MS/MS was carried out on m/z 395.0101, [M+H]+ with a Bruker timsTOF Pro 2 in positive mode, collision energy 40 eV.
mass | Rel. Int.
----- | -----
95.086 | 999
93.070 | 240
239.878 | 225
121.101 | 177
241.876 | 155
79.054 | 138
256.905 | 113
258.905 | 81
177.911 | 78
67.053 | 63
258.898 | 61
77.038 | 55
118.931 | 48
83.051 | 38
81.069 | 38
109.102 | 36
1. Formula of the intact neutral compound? C13H19BrN2O3S2
2. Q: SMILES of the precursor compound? Cc1nc(S(=O)(=O)NC2CCCC23CCOCC3)sc1Br
